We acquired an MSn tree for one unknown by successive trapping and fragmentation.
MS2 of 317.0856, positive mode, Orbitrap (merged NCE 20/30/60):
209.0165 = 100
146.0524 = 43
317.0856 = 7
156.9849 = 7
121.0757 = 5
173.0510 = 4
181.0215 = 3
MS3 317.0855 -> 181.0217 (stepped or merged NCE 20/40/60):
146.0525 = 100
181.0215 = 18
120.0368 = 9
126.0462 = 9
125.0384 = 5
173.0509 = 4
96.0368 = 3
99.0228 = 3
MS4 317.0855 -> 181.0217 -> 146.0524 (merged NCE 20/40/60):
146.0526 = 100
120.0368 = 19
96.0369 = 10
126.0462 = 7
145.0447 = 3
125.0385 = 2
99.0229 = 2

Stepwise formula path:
C17H15ClFN2O+ -(C7H8N2O)-> C10H7ClF+ -(Cl)-> C10H7F+
By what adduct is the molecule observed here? [M+H]+
Which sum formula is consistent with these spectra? C17H14ClFN2O
Can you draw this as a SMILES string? Fc1ccc(-c2ccc(CNCc3ccncc3)o2)cc1Cl
